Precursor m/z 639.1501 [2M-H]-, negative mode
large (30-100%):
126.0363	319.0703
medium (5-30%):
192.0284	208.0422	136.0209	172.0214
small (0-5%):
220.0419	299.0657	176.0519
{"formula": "C13H12F4N2O3", "fragments": "220.0419 C11H7FNO3-; 192.0284 C7H5F3NO2-; 172.0214 C7H4F2NO2-; 136.0209 C7H3FNO-; 126.0363 C6H5FNO-", "smiles": "O=C(Nc1cc(F)ccc1O)C1CC(=O)N(CC(F)(F)F)C1", "instrument": "Bruker timsTOF Pro 2", "collision_energy": "60 eV", "ccs": "229.8"}
